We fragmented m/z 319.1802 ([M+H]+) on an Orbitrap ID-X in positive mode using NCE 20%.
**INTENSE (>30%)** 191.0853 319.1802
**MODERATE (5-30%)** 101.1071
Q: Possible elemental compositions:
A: C21H22N2O (-0.9 ppm), C16H22F4N2 (+3.2 ppm), C14H19FN8 (+3.9 ppm), C10H24F2N4O5 (+4.5 ppm); 12 CHNOPSFCl formulas within 5 ppm
Q: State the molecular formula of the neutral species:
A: C21H22N2O
Q: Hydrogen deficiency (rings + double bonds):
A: 12
Q: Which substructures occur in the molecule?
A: amide; tertiary amine; benzene ring; piperazine
Q: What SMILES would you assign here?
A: CN1CCN(C(=O)C2c3ccccc3C=Cc3ccccc32)CC1
Q: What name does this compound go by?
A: 1-(5H-dibenzo[a,d]cyclohepten-5-ylcarbonyl)-4-methylpiperazine
